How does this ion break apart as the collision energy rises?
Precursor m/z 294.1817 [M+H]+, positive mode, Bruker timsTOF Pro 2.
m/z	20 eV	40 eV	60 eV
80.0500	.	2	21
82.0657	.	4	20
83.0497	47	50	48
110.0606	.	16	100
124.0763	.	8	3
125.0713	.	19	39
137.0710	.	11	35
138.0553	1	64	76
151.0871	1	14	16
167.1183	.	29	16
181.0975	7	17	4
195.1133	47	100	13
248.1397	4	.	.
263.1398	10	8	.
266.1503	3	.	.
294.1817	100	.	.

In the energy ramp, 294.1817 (C15H24N3O3+) starts as the base peak and 110.0606 (C6H8NO+) ends as it.
Q: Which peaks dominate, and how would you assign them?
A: 263.1398 C14H19N2O3+, 195.1133 C10H15N2O2+, 181.0975 C9H13N2O2+, 167.1183 C9H15N2O+, 151.0871 C8H11N2O+, 138.0553 C7H8NO2+, 137.0710 C7H9N2O+, 125.0713 C6H9N2O+
Q: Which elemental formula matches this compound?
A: C15H23N3O3
Q: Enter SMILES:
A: CCCc1nc(C(=O)N2CCN(C)C3(CCOC3)C2)co1
